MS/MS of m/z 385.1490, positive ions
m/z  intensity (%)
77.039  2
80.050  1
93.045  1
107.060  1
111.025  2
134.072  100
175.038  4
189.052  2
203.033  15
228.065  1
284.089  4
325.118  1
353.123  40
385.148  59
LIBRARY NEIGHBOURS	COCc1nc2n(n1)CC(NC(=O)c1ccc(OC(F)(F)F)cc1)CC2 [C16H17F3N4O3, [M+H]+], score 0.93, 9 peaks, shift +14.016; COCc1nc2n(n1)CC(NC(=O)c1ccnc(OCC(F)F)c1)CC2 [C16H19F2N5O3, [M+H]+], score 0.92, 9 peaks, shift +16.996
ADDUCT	[M+H]+
FORMULA	C17H19F3N4O3
SMILES	COCc1nc2n(n1)CC(NC(=O)c1cccc(OCC(F)(F)F)c1)CC2
INSTRUMENT	Bruker timsTOF Pro 2
COLLISION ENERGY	20/40/60 eV combined
CCS	193.3
